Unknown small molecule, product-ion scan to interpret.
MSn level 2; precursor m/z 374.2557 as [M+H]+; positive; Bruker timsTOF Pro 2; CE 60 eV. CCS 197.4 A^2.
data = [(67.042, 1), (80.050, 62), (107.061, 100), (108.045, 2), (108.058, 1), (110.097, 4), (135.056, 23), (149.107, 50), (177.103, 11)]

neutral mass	373.2478
formula	C20H31N5O2
rdbe	8
smiles	CCCn1ncc(C(=O)N2CCC(N3CCCC3C(N)=O)CC2)c1C1CC1
